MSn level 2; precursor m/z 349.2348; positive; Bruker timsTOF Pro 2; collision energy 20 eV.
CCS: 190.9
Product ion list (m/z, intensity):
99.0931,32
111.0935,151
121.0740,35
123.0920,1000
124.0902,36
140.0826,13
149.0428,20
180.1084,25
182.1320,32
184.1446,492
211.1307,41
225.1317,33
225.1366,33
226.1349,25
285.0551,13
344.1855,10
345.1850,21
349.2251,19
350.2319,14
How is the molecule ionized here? [M+H]+
Formula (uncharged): C17H28N6O2
What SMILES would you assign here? CCc1nn(C)cc1CNC(=O)N1CCN(CC(=O)NC2CC2)CC1
